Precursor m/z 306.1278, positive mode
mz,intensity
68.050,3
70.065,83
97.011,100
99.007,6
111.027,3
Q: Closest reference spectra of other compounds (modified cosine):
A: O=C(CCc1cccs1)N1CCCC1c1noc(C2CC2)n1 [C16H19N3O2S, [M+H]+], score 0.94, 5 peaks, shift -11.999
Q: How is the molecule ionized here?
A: [M+H]+
Q: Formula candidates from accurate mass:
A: C15H19N3O2S (+2.4 ppm), C12H17F6NO (-3.0 ppm), C14H24ClNO2S (-3.6 ppm); 39 CHNOPSFCl formulas within 10 ppm
Q: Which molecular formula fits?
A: C15H19N3O2S
Q: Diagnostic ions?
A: 70.065 = pyrrolinium (proline/pyrrolidine immonium)
Q: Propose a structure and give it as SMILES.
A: CCc1nc(C2CCCN2C(=O)CCc2cccs2)no1
Q: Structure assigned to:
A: 1-[2-(5-ethyl-1,2,4-oxadiazol-3-yl)pyrrolidin-1-yl]-3-(thiophen-2-yl)propan-1-one
Q: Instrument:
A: Bruker timsTOF Pro 2
Q: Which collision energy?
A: 60 eV
Q: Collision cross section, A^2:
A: 163.4
